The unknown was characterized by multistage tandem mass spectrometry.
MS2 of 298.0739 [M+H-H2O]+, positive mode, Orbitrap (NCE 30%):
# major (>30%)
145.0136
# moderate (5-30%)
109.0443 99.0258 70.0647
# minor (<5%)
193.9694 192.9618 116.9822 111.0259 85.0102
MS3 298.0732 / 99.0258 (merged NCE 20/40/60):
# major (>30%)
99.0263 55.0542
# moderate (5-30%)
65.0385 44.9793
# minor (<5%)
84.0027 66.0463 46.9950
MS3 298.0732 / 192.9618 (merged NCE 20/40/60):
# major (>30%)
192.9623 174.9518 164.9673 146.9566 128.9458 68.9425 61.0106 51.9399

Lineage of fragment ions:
C14H17FNOS2+, minus C9H10FNOS gives C5H7S+
Question: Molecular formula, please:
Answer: C14H18FNO2S2
Question: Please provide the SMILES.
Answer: c1(CC(=O)NCC2(O)CSCCSC2)ccc(F)cc1
